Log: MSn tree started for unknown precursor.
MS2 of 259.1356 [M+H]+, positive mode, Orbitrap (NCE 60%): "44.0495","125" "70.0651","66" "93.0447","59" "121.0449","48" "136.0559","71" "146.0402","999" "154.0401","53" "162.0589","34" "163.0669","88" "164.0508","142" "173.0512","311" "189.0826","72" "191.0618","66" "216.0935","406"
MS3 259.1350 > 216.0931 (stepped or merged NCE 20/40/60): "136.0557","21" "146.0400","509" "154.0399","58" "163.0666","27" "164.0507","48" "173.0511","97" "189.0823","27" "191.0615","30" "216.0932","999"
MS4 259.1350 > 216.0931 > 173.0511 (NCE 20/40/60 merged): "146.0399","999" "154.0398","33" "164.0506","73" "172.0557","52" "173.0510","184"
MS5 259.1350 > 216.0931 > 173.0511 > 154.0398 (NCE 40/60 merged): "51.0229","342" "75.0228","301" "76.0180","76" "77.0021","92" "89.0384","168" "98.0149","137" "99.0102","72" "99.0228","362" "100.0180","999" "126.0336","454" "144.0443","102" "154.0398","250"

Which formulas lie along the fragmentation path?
C14H16FN4+ -(C2H5N)-> C12H11FN3+ -(C2H5N)-> C10H6FN2+
formula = C14H15FN4
name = 2-(4-fluorophenyl)-6-(piperazin-1-yl)pyrazine
smiles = Fc1ccc(-c2cncc(N3CCNCC3)n2)cc1
